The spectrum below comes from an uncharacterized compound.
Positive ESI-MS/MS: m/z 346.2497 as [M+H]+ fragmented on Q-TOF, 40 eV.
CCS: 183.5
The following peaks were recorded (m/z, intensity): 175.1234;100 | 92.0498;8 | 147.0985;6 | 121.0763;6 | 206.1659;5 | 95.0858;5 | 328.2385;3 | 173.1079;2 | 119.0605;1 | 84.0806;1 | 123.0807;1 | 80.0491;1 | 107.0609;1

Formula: C20H31N3O2
Smiles: C(c1ccncc1)N1CCC(N(C)C(=O)CC2(O)CCCCC2)CC1
